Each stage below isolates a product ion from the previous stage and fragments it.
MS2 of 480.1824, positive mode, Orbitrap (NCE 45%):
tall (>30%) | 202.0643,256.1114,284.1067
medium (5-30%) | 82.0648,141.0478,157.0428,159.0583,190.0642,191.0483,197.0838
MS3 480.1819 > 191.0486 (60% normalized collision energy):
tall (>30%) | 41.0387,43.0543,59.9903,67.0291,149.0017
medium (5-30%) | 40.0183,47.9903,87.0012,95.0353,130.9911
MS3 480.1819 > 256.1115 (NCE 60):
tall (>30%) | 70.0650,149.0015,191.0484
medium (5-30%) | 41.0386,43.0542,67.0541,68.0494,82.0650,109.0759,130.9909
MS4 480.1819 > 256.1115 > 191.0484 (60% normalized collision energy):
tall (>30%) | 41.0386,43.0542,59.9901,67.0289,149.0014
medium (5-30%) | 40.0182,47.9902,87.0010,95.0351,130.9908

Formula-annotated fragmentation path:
C22H31ClN5O3S+ -(C16H20ClN3)-> C6H11N2O3S+
C22H31ClN5O3S+ -(C11H13ClN2O)-> C11H18N3O2S+
Question: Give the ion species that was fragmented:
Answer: [M+H]+
Question: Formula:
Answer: C22H30ClN5O3S
Question: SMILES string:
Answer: CC(C)n1cnc(S(=O)(=O)N2CCC(C(=O)N3CCN(c4cccc(Cl)c4)CC3)CC2)c1
Question: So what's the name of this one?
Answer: 1-(3-CHLOROPHENYL)-4-(1-{[1-(PROPAN-2-YL)-1H-IMIDAZOL-4-YL]SULFONYL}PIPERIDINE-4-CARBONYL)PIPERAZINE
